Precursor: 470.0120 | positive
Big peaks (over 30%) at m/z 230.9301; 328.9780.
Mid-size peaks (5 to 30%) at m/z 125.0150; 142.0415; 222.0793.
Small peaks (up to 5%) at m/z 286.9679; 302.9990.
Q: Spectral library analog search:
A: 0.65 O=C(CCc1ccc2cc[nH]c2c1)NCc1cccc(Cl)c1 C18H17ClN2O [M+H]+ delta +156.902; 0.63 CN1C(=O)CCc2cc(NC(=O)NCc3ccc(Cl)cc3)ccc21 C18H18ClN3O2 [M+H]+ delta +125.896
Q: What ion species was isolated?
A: [M+H]+
Q: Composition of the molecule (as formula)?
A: C18H17ClIN3O2
Q: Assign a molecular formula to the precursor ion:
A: C18H18ClIN3O2+
Q: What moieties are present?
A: amide; benzene ring; aryl chloride
Q: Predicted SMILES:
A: C(=O)(CC(C)=NNC(=O)c1cccc(I)c1)NCc1ccc(Cl)cc1
Q: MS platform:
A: Orbitrap ID-X
Q: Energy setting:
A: NCE 20%
